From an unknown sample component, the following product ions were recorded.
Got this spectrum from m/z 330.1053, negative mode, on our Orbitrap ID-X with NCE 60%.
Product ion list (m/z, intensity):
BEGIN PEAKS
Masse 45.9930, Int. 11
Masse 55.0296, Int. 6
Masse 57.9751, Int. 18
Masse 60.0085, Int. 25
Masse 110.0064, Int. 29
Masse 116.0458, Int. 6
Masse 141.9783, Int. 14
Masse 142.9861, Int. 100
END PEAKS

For [M-H]- the neutral molecule weighs 330.1053 + 1.0073 = 331.1126.
Within 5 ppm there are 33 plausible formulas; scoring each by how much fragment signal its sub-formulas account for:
C8H17F3N7O2P -2.3 ppm, 78%
C12H21N5O2S2 -3.3 ppm, 100%
C10H20F3N5S2 +4.1 ppm, 80%
The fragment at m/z 45.9930 argues against C10H20F3N5S2, since only C12H21N5O2S2 gives a fit, namely NO2-.
Selected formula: C12H21N5O2S2 (error -3.3 ppm, RDBE 5).
Major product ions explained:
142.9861 C5H5NS2-, loss of C7H15N4O2
141.9783 C5H4NS2-, loss of C7H16N4O2
116.0458 C3H6N3O2-, loss of C9H14N2S2
110.0064 C5H4NS-, loss of C7H16N4O2S
55.0296 C2H3N2-, loss of C10H17N3O2S2
45.9930 NO2-, loss of C12H20N4S2
Fragments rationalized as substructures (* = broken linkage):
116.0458 *NC(=C[N+](=O)[O-])NC
110.0064 *Cc1csc(C*)n1
Predicted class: Azoles / Thiazoles
On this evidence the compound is Axid Ar (C12H21N5O2S2), SMILES CN(C)Cc1nc(CSCCNC(=C[N+](=O)[O-])NC)cs1.
